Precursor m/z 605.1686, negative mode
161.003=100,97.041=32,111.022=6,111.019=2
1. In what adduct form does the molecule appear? [2M-H]-
2. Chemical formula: C11H17N3O5S
3. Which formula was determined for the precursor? C22H33N6O10S2-
4. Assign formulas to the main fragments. 161.003 C4H5N2O3S-; 97.041 C4H5N2O-
5. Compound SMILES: C1CC(C(=O)O)N(S(=O)(=O)c2c(N)noc2C)C1(C)C
6. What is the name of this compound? 1-[(3-amino-5-methyl-1,2-oxazol-4-yl)sulfonyl]-5,5-dimethylpyrrolidine-2-carboxylic acid
7. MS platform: Bruker timsTOF Pro 2
8. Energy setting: 60 eV
9. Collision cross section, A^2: 221.3
